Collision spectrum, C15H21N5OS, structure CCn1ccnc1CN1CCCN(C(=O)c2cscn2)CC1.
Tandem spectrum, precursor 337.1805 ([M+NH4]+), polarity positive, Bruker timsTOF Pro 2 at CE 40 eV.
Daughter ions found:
strong (>30%): 94.066 [C6H8N+] 123.056 [C6H7N2O+] 224.120
medium (5-30%): 156.093
weak (<5%): 80.050 [C5H6N+] 82.066 [C5H8N+] 136.087 [C7H10N3+] 198.104 253.147
